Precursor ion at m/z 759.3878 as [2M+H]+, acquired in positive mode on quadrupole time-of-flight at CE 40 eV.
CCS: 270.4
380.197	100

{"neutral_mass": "379.1896", "formula": "C22H25N3O3"}
